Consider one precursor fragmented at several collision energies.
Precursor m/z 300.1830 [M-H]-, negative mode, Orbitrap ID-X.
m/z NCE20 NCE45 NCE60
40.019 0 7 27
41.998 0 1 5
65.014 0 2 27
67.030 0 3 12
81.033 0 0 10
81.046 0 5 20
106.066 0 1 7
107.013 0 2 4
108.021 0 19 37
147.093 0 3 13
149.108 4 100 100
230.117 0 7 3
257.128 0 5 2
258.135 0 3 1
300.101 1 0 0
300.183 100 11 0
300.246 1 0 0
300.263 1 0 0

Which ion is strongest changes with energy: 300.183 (C16H22N5O-) at the low end, 149.108 (C9H13N2-) at the high end.
{"fragments": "149.108 C9H13N2-; 147.093 C9H11N2-; 108.021 C4H2N3O-; 81.046 C4H5N2-; 81.033 C3H3N3-; 67.030 C3H3N2-; 65.014 C3HN2-", "formula": "C16H23N5O", "smiles": "CC(C)n1cc(NC(=O)c2cc(C3CCCCC3)[nH]n2)cn1", "name": "3-cyclohexyl-N-[1-(propan-2-yl)-1H-pyrazol-4-yl]-1H-pyrazole-5-carboxamide"}
